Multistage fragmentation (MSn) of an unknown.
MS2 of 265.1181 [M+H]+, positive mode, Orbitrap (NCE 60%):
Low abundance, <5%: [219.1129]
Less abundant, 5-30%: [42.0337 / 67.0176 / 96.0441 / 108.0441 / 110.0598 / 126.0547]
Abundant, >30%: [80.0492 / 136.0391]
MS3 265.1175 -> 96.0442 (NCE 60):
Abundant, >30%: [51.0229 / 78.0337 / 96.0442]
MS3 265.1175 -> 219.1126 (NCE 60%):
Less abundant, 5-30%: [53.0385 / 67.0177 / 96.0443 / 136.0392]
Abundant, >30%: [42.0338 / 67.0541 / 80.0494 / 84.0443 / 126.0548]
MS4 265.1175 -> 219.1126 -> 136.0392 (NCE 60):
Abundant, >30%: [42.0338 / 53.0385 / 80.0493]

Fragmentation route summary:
C13H17N2O4+ -(C8H11NO3)-> C5H6NO+
C13H17N2O4+ -(CH2O2)-> C12H15N2O2+ -(C5H9N)-> C7H6NO2+
Neutral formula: C13H16N2O4. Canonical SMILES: Cn1ccc(C(=O)N2CCCC(C(=O)O)C2)cc1=O.
